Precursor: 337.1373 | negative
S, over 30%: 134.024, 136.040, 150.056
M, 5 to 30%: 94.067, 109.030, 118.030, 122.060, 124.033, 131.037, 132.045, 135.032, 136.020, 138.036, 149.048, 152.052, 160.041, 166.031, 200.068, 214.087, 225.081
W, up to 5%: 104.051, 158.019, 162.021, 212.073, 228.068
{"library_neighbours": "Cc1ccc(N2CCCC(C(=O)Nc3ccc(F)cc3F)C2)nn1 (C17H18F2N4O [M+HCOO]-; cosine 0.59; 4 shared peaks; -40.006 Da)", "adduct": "[M-H]-", "neutral_mass": "338.1442", "formula": "C17H20F2N2O3", "smiles": "COc1cc(CN(C)C(=O)c2[nH]c(C)cc2C)ccc1OC(F)F", "instrument": "Bruker timsTOF Pro 2", "collision_energy": "60 eV", "ccs": "177.9"}
